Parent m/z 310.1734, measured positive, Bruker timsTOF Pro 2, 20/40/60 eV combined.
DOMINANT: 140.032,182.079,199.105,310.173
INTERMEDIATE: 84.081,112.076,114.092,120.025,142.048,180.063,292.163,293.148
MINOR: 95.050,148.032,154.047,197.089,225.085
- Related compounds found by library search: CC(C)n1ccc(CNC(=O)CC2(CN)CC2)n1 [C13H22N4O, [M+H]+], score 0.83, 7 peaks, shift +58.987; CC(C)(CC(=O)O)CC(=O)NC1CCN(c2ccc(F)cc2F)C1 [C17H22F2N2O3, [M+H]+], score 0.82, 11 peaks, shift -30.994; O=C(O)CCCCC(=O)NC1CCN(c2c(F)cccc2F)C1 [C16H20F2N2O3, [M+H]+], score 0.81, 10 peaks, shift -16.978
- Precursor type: [M+H]+
- What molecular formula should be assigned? C16H21F2N3O
- Which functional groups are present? amide, primary amine, aniline nitrogen, benzene ring, pyrrolidine, aryl fluoride
- Structure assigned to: 2-amino-N-[1-(2,6-difluorophenyl)pyrrolidin-3-yl]cyclopentane-1-carboxamide
- Identify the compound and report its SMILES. NC1CCCC1C(=O)NC1CCN(c2c(F)cccc2F)C1
